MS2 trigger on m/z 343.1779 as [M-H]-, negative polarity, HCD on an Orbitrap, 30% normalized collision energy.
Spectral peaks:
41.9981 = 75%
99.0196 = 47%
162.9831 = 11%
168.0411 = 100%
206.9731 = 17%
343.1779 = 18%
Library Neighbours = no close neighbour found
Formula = C18H24N4O3
Fragments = 168.0411 C6H6N3O3-; 99.0196 C3H3N2O2-; 41.9981 CNO-
Smiles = O=C(NCCN1C(=O)CNC1=O)N1CCC(Cc2ccccc2)CC1
